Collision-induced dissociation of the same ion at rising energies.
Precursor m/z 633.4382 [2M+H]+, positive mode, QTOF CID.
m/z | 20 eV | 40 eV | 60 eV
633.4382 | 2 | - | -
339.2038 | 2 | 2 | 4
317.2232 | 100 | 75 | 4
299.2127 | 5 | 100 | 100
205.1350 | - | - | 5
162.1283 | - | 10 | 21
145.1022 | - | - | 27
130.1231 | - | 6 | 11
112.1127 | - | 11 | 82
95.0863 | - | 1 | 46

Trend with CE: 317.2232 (C19H29N2O2+) dominant early, 299.2127 (C19H27N2O+) dominant late.
FRAGMENTS	317.2232 C19H29N2O2+; 299.2127 C19H27N2O+; 162.1283 C11H16N+; 145.1022 C11H13+; 130.1231 C7H16NO+; 112.1127 C7H14N+; 95.0863 C7H11+
FORMULA	C19H28N2O2
SMILES	CC1(CNC(=O)NCC2CCCC(O)C2)Cc2ccccc2C1
